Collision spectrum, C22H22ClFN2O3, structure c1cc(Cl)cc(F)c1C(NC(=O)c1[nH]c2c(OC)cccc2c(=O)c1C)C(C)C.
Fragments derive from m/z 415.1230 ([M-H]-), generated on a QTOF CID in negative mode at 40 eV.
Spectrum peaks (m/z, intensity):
mz <- c(415.122, 400.098, 385.076, 380.093, 372.067, 365.069, 357.045, 352.062, 337.038, 336.092, 301.062, 227.046, 213.067, 199.051, 198.044, 188.072, 187.064, 173.048, 172.040)
intensity <- c(3, 3, 17, 5, 3, 23, 10, 21, 14, 3, 4, 7, 57, 10, 41, 26, 8, 100, 3)
label <- c("C22H21ClFN2O3-", "C21H18ClFN2O3-", "C20H15ClFN2O3-", "C21H17ClN2O3-", NA, "C20H14ClN2O3-", "C18H11ClFN2O3-", "C19H13ClN2O3-", "C18H10ClN2O3-", "C19H13FN2O3-", NA, NA, "C12H9N2O2-", "C11H7N2O2-", "C11H6N2O2-", "C11H10NO2-", NA, NA, "C10H6NO2-")
Ion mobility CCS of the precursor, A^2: 201.6
